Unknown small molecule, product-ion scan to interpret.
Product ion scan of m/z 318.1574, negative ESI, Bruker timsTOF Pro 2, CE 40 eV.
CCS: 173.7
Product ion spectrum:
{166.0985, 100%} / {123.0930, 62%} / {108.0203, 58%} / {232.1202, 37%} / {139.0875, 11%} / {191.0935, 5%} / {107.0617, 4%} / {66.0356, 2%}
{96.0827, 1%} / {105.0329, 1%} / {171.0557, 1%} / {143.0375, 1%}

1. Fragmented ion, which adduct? [M-H]-
2. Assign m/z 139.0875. C7H11N2O-
3. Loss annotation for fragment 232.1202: C4H6O2
4. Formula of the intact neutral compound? C15H21N5O3
5. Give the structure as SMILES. CC(C)Cn1cc(C(=O)Nc2ccn(C(C)(C)C(=O)O)n2)cn1
